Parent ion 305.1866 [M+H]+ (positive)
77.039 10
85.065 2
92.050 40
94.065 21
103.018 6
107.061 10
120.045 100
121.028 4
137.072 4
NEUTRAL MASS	304.1787
CANDIDATE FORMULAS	C14H25FN2O4 (-1.7 ppm), C17H24N2O3 (+2.1 ppm), C15H26F2N2S (+2.8 ppm), C16H29ClO3 (-3.9 ppm); 15 CHNOPSFCl formulas within 10 ppm
FORMULA	C17H24N2O3
PRECURSOR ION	C17H25N2O3+
DIAGNOSTIC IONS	77.039 = phenyl
SMILES	c1cc(NC(=O)C2CCOCC2)ccc1C(=O)NC(C)(C)C
INSTRUMENT	Bruker timsTOF Pro 2
COLLISION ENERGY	60 eV
CCS	185.2
